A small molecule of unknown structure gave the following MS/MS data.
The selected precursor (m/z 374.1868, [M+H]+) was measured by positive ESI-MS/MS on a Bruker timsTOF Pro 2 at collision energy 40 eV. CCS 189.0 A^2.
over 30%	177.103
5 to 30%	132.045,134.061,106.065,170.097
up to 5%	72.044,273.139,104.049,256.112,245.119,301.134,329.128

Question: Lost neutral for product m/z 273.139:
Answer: C4H7NO2
Question: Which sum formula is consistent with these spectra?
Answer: C23H23N3O2
Question: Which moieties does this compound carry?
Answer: amide; aniline nitrogen; benzene ring
Question: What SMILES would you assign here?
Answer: O=C(c1cccc(NCC(=O)Nc2ccccc2-c2ccccc2)c1)N(C)C
